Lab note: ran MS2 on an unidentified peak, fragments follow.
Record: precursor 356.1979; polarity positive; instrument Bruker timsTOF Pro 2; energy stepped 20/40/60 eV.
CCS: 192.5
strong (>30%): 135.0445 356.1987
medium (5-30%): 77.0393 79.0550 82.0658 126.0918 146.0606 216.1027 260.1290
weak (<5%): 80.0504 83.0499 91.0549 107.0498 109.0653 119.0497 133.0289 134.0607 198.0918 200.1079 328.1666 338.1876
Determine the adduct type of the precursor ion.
[M+H]+
Assigned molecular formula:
C20H25N3O3
Enter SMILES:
O=C(O)c1ccccc1CN1CCC(Cc2nc(C3CCC3)no2)CC1
